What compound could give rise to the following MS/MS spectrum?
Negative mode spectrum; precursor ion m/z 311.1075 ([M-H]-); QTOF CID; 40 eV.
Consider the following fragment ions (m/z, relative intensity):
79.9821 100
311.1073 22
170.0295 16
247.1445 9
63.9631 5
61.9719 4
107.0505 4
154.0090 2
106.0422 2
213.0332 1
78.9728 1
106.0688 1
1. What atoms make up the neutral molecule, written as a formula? C14H20N2O4S
2. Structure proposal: Cc1ccc(S(N)(=O)=O)c(C(=O)NC2CCCOCC2)c1
